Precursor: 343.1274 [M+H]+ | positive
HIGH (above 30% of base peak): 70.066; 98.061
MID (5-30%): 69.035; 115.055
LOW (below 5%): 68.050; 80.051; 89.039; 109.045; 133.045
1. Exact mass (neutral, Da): 342.1191
2. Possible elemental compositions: C19H19FN2OS (-0.3 ppm), C11H23FN4O3S2 (+1.6 ppm), C16H17F3N2O3 (+2.9 ppm), C19H22N2S2 (-6.8 ppm); 76 CHNOPSFCl formulas within 10 ppm
3. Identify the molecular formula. C16H17F3N2O3
4. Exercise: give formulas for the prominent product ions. 115.055 C9H7+; 98.061 C5H8NO+; 70.066 C4H8N+; 69.035 C4H5O+; 68.050 C4H6N+
5. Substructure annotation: amide, lactam, benzene ring, trifluoromethyl
6. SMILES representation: O=C(CN1CCCC1=O)NC1(c2cccc(OC(F)(F)F)c2)CC1
7. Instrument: Bruker timsTOF Pro 2
8. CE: 60 eV
9. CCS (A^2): 170.0
